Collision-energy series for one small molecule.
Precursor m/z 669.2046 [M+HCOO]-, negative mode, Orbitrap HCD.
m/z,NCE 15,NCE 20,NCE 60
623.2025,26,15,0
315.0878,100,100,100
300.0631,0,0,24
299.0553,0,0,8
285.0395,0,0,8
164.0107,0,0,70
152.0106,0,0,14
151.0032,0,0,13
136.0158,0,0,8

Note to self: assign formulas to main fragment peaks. 315.0878 C17H15O6-, 300.0631 C16H12O6-, 164.0107 C8H4O4-, 152.0106 C7H4O4-, 151.0032 C7H3O4-. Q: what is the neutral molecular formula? C29H36O15. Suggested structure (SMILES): COc1ccc(C2CC(=O)c3c(O)cc(OC4OC(COC5OC(C)C(O)C(O)C5O)C(O)C(O)C4O)cc3O2)cc1OC. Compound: Methyl hesperidin.
